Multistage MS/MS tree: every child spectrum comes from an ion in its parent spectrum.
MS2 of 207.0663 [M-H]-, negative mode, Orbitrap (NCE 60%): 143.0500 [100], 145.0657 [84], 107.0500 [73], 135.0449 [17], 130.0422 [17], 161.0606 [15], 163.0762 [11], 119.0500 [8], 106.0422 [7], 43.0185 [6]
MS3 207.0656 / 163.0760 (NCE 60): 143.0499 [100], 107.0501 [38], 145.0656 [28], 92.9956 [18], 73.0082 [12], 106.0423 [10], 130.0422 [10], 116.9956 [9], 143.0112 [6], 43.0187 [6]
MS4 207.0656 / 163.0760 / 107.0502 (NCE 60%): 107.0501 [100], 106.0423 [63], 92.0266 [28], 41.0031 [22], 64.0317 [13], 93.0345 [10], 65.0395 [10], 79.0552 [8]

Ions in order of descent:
C11H11O4-, minus CO2 gives C10H11O2-, minus C3H4O gives C7H7O-
Question: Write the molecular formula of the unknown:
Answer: C11H12O4
Question: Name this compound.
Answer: 1,5-dihydroxy-5,6,7,8-tetrahydronaphthalene-2-carboxylic acid
Question: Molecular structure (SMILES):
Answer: c1(O)c(C(=O)O)ccc2c1CCCC2O
